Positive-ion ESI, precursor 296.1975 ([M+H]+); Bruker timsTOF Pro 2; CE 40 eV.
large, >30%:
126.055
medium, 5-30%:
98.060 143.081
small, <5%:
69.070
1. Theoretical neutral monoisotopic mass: 295.1896
2. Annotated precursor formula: C15H26N3O3+
3. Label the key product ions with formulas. 143.081 C6H11N2O2+; 126.055 C6H8NO2+; 98.060 C5H8NO+
4. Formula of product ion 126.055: C6H8NO2+
5. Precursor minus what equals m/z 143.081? C9H15NO
6. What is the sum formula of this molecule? C15H25N3O3
7. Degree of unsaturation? 5
8. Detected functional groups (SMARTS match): imide, urea
9. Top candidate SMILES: CC1CCCC(NC(=O)NCCN2C(=O)CCC2=O)CC1
